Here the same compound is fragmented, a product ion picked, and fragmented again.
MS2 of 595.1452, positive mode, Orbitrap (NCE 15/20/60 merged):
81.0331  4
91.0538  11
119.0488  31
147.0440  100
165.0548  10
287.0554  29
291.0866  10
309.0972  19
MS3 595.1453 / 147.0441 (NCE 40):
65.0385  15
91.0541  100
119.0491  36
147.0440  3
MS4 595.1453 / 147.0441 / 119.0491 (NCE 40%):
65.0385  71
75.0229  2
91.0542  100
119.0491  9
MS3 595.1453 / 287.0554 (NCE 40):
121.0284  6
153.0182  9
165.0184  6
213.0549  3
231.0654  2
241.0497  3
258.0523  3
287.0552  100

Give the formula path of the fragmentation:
C30H27O13+, minus C21H20O11 gives C9H7O2+, minus CO gives C8H7O+
C30H27O13+, minus C15H16O7 gives C15H11O6+
adduct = [M+H]+
formula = C30H26O13
name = Tiliroside
smiles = O=C(C=Cc1ccc(O)cc1)OCC1OC(Oc2c(-c3ccc(O)cc3)oc3cc(O)cc(O)c3c2=O)C(O)C(O)C1O
reported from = Quercus ilex, Phlomoides spectabilis, Pteridium aquilinum and 43 more
